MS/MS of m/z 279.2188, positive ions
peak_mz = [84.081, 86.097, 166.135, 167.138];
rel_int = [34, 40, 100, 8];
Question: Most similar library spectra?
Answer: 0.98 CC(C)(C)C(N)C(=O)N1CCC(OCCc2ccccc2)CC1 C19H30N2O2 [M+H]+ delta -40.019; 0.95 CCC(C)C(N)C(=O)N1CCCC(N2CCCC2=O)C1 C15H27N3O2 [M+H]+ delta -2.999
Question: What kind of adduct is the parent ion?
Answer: [M+H]+
Question: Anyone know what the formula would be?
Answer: C15H26N4O
Question: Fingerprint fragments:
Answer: 86.097 = leucine/isoleucine immonium, 84.081 = tetrahydropyridinium (piperidine type)
Question: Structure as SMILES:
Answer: CCC(C)C(N)C(=O)N1CCC(c2ccnn2C)CC1
Question: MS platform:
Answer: Bruker timsTOF Pro 2
Question: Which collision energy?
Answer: 40 eV
Question: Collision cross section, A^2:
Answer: 166.1
